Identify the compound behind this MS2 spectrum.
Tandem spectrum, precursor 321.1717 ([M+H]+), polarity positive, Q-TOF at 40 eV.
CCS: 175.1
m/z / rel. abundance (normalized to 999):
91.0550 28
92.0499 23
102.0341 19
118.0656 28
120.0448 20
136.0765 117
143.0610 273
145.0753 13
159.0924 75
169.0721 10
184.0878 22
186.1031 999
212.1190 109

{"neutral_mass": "320.1637", "precursor_ion": "C19H21N4O+", "fragments": "212.1190 C13H14N3+; 186.1031 C11H12N3+; 159.0924 C10H11N2+; 143.0610 C9H7N2+; 136.0765 C8H10NO+", "formula": "C19H20N4O", "rdbe": "12", "groups": "phenol; aniline nitrogen; benzene ring; piperazine", "smiles": "Cc1nc2ccccc2nc1N1CCN(c2ccccc2O)CC1"}
